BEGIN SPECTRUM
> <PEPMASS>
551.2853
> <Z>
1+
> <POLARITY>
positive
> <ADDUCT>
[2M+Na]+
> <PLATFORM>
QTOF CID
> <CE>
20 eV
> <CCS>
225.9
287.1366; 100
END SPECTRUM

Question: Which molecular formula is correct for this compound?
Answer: C14H20N2O3
